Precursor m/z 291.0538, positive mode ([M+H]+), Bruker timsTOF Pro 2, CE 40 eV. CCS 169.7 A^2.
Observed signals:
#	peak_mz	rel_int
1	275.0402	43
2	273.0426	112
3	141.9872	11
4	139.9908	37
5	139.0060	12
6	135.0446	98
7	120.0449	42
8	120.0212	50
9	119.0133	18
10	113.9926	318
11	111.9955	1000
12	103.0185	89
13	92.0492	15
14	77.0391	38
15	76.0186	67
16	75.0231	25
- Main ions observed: 273.0426 C14H10ClN2O2+; 139.9908 C6H3ClNO+; 135.0446 C8H7O2+; 120.0449 C7H6NO+; 111.9955 C5H3ClN+; 103.0185 C7H3O+; 77.0391 C6H5+; 76.0186 C5H2N+
- Label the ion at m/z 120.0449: C7H6NO+
- Which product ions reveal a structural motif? 77.0391 = phenyl
- Candidate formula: C14H11ClN2O3
- What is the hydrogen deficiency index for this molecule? 10
- SMILES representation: c1(C(=O)OC)ccc(NC(=O)c2cc(Cl)ccn2)cc1
- Name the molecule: methyl 4-(4-chloropyridine-2-amido)benzoate
